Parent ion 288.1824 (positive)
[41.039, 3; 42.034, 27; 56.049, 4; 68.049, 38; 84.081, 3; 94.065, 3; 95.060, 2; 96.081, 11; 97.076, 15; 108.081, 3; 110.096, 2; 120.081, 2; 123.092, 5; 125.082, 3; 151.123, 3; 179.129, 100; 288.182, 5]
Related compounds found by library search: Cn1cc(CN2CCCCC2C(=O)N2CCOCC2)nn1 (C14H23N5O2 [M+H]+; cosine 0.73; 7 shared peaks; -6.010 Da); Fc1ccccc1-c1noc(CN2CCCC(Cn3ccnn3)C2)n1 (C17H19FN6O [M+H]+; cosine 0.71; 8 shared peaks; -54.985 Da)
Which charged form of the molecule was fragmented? [M+H]+
Q: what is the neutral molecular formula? C15H21N5O
Substructures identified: tertiary amine, pyridine, piperidine
SMILES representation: Cc1cccnc1OC1CCN(Cc2cn(C)nn2)CC1
Which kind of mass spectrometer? Orbitrap ID-X, MSn scans merged into one pseudo-MS2
Which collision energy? merged NCE 15/20/40/60
